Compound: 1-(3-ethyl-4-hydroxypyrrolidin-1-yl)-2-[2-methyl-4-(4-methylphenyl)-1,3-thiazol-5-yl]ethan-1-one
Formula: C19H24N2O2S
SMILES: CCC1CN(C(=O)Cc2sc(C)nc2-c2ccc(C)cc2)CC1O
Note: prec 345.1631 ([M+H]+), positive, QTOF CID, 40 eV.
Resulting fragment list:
mz,intensity,formula
81.0706,4,C6H9+
98.0971,21,C6H12N+
116.1080,9,C6H14NO+
128.0628,5,
161.0428,100,
189.0377,13,
202.0696,33,C12H12NS+
203.0769,19,C12H13NS+
230.0644,31,C13H12NOS+
345.1643,43,C19H25N2O2S+
CCS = 190.3
